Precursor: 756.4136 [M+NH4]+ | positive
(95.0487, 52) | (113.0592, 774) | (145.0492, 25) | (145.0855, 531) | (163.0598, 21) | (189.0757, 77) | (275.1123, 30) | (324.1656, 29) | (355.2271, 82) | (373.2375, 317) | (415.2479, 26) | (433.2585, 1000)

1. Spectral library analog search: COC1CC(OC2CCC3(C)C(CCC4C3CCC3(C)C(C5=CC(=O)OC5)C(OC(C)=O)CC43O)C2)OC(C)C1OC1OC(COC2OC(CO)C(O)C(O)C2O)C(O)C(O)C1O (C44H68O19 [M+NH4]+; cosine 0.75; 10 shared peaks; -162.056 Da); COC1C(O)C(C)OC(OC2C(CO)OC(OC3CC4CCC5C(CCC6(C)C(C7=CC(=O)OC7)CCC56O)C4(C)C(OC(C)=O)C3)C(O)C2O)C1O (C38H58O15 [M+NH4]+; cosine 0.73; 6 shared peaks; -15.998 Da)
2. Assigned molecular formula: C38H58O14
3. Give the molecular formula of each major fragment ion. 433.2585 C25H37O6+; 373.2375 C23H33O4+; 355.2271 C23H31O3+; 189.0757 C8H13O5+; 145.0855 C7H13O3+; 113.0592 C6H9O2+; 95.0487 C6H7O+
4. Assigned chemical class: Lipids and lipid-like molecules > Steroids and steroid derivatives > Steroid lactones
5. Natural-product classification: Terpenoids > Steroids > Cardenolides
6. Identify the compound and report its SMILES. COC1CC(OC2CCC3(C)C(CCC4C3CCC3(C)C(C5=CC(=O)OC5)C(OC(C)=O)CC43O)C2)OC(C)C1OC1OC(CO)C(O)C(O)C1O
7. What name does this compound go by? Urechitoxin
8. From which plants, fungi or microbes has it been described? Pentalinon luteum, Nerium oleander
9. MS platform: Orbitrap ID-X
10. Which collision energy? 15% (normalized)
